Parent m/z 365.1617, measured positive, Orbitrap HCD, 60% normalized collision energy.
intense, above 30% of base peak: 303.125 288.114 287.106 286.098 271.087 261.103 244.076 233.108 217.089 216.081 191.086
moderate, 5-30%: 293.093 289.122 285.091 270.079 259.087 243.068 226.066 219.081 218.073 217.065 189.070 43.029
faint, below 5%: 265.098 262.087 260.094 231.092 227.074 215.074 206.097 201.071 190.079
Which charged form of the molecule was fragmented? [M+H]+
Which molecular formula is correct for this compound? C20H20N4O3
Structure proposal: CON=C(N)c1ccc(-c2ccc(-c3ccc(C(N)=NOC)cc3)o2)cc1
